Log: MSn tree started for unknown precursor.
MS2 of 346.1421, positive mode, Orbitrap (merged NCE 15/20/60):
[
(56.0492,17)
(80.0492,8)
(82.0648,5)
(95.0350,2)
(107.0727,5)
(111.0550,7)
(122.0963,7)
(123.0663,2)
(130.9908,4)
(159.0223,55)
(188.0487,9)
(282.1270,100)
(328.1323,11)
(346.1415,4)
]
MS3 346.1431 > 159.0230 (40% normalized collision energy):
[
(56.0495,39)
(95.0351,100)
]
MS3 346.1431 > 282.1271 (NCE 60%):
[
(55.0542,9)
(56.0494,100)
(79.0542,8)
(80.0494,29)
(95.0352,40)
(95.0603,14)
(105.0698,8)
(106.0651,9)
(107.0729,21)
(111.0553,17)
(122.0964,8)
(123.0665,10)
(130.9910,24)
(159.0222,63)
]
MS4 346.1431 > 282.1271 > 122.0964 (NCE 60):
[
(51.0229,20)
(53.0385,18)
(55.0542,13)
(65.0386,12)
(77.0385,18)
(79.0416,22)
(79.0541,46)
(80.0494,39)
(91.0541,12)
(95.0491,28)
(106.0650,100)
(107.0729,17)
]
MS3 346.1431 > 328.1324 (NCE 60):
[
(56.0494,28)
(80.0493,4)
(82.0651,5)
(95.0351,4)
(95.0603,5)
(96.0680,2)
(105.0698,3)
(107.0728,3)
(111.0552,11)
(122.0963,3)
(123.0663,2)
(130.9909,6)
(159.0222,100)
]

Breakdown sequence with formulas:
C14H24N3O5S+ -(CH4O3)-> C13H20N3O2S+ -(C5H8N2O2S)-> C8H12N+
C14H24N3O5S+ -(H2O)-> C14H22N3O4S+
Q: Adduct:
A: [M+H]+
Q: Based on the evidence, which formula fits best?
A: C14H23N3O5S
Q: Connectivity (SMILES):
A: CCn1cc(S(=O)(=O)N2CCC(O)(C(C)(C)C(=O)O)CC2)cn1
